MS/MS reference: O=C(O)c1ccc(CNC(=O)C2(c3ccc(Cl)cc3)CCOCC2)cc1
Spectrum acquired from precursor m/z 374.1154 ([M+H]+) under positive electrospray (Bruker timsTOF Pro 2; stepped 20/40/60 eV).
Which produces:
115.0546 (4%) | 116.0619 (3%)
125.0164 (36%) | 129.0704 (8%)
130.0779 (14%) | 134.0603 (4%)
135.0443 (5%) | 137.0157 (22%)
139.0313 (17%) | 142.0781 (6%)
151.0315 (13%) | 165.0471 (26%)
167.0264 (4%) | 177.0472 (8%)
195.0579 (100%) | 374.1157 (19%)
CCS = 187.0
